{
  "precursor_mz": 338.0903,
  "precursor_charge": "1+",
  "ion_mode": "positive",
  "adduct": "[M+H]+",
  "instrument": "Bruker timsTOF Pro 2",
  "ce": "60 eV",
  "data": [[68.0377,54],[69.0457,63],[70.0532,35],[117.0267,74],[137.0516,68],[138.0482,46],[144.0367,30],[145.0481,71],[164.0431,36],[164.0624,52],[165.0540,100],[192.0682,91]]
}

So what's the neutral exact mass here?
337.0820
Elemental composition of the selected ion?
C11H15F3N5O2S+
Fragment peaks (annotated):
164.0431 C5H5F3N3+; 144.0367 C5H4F2N3+; 69.0457 C3H5N2+; 68.0377 C3H4N2+
Formula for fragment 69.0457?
C3H5N2+
From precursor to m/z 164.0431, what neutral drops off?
C6H10N2O2S
Which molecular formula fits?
C11H14F3N5O2S
What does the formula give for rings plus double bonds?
6
Anyone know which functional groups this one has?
aniline nitrogen, sulfonamide, pyrazole, trifluoromethyl
Please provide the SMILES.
CC(C)n1cc(S(=O)(=O)Nc2cn(C)nc2C(F)(F)F)cn1
Name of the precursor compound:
N-[1-methyl-3-(trifluoromethyl)-1H-pyrazol-4-yl]-1-(propan-2-yl)-1H-pyrazole-4-sulfonamide
